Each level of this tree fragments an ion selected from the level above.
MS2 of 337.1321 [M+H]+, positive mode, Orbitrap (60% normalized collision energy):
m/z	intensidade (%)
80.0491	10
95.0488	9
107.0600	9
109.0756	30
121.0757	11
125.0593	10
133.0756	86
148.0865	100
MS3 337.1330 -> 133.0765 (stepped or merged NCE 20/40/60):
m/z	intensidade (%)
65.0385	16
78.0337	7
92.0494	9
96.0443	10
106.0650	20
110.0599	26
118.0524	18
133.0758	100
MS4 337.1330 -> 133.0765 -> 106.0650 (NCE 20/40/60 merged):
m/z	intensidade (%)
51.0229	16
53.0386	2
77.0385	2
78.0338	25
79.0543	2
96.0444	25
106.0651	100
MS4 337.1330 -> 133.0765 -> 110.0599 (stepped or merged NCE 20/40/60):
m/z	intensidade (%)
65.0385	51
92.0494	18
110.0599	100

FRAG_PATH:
C15H21N4O3S+ -(C7H12N2O3S)-> C8H9N2+ -(CHN)-> C7H8N+
1. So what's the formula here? C15H20N4O3S
2. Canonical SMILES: COc1cccc(S(=O)(=O)N2CC(N)C(c3cn(C)cn3)C2)c1
